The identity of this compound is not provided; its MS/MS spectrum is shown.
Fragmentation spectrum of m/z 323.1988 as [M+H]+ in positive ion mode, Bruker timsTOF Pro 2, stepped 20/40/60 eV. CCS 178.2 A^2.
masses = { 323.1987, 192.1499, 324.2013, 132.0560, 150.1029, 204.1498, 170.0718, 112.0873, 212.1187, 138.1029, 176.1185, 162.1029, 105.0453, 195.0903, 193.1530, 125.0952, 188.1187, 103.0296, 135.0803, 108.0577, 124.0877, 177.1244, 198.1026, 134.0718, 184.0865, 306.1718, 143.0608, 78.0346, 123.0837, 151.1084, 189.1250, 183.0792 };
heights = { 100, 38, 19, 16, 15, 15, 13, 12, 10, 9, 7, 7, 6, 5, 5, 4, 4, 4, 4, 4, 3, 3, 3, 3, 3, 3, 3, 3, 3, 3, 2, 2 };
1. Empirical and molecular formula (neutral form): C18H22N6
2. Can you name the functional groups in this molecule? aniline nitrogen; nitrile; pyridine; pyrrolidine
3. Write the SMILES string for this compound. C1(C2CC2)CN(c2ncccc2C#N)CC1c1nc(C(C)C)n[nH]1
